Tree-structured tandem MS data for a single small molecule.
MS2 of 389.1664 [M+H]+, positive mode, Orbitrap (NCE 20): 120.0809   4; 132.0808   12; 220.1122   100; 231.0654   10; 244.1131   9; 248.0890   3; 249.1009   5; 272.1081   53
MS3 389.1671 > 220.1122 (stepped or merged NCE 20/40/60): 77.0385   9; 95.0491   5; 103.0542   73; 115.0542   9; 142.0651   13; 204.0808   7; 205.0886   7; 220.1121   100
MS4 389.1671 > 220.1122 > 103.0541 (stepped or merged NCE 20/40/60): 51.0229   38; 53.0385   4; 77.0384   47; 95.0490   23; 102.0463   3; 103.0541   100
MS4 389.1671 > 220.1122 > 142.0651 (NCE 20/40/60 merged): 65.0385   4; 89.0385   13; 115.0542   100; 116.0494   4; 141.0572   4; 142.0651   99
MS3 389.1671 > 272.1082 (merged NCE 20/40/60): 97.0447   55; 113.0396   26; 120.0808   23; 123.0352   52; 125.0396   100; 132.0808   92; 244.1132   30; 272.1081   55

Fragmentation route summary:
C24H22FN2O2+ -(C8H8FNO2)-> C16H14N+ -(C8H7N)-> C8H7+
C24H22FN2O2+ -(C8H8FNO2)-> C16H14N+ -(C6H6)-> C10H8N+
C24H22FN2O2+ -(C8H7N)-> C16H15FNO2+
- Which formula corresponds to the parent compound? C24H21FN2O2
- SMILES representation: O=C(COc1ccc(F)cc1)NCC(c1ccccc1)c1c[nH]c2ccccc12
